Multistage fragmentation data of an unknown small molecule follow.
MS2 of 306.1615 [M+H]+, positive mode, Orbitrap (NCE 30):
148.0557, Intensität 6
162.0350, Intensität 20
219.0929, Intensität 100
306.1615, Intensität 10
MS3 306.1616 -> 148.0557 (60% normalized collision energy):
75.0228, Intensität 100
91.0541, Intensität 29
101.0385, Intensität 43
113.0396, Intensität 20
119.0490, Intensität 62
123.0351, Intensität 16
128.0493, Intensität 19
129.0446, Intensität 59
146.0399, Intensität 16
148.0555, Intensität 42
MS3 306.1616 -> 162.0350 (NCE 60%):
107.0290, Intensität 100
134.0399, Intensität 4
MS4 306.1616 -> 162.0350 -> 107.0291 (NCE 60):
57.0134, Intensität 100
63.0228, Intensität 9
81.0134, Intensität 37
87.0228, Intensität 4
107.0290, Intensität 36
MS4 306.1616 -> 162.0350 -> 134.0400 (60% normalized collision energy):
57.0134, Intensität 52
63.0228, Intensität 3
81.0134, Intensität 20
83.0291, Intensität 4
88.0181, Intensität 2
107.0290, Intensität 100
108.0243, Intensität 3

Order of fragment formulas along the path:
C16H21FN3O2+ -(C7H16N2O)-> C9H5FNO+ -(C2HNO)-> C7H4F+
C16H21FN3O2+ -(C7H16N2O)-> C9H5FNO+ -(CO)-> C8H5FN+
- Which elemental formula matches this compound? C16H20FN3O2
- Proposed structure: O=C(NCCCN1CCOCC1)c1cc2cc(F)ccc2[nH]1
